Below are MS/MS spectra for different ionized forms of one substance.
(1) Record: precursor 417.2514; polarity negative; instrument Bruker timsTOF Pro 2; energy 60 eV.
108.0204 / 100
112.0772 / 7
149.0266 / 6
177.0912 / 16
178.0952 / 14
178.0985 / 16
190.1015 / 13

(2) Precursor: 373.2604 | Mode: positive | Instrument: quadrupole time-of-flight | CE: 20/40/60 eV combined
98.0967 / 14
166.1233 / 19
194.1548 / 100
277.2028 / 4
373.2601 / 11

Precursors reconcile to 372.2532 from 417.2514 as [M+HCOO]-; 372.2531 from 373.2604 as [M+H]+.
Q: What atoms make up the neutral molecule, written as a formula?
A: C21H32N4O2
Q: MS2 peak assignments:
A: from the [M+HCOO]- precursor, 178.0985 C9H12N3O-; 112.0772 C6H10NO-; 108.0204 C4H2N3O-
Q: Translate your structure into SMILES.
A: O=C(CC1CCC1)Nc1cnn(CC2CCCCN2C(=O)CC2CCC2)c1
